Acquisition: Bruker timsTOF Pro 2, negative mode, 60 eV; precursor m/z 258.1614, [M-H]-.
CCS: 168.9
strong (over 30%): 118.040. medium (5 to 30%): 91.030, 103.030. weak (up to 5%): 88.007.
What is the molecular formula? C15H21N3O
Annotation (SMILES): CC(C)C1OCCCC1CNc1ccc(C#N)nc1
